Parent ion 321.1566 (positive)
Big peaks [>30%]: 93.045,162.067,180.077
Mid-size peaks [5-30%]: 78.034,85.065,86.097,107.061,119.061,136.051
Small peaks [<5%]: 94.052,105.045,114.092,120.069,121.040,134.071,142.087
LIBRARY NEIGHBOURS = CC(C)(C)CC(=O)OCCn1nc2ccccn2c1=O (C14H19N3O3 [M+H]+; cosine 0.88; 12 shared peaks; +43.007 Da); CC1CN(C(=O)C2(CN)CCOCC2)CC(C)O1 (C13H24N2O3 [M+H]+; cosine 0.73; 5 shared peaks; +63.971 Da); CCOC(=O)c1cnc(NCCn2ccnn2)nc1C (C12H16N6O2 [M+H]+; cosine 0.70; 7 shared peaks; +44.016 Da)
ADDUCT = [M+H]+
FORMULA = C15H20N4O4
FRAGMENTS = 180.077 C8H10N3O2+; 162.067 C8H8N3O+; 136.051 C6H6N3O+; 134.071 C7H8N3+; 114.092 C6H12NO+; 86.097 C5H12N+; 85.065 C5H9O+; 78.034 C5H4N+
SMILES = CCC(C)C(=O)NCC(=O)OCCn1nc2ccccn2c1=O
INSTRUMENT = Bruker timsTOF Pro 2
COLLISION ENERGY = 40 eV
CCS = 168.8
